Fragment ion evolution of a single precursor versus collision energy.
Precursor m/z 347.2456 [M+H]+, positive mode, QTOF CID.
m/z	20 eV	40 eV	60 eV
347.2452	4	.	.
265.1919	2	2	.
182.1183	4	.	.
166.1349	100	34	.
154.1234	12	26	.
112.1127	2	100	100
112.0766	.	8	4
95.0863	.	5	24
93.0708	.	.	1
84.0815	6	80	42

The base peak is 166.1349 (C9H16N3+) when the collision energy is low and 112.1127 (C7H14N+) when it is high.
1. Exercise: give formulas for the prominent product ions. 166.1349 C9H16N3+, 154.1234 C9H16NO+, 112.1127 C7H14N+, 95.0863 C7H11+, 84.0815 C5H10N+
2. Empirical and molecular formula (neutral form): C19H30N4O2
3. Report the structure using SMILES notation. C1(NC(C)=O)(C(=O)N2CCCC2Cn2cc(C)cn2)CCC(C)CC1
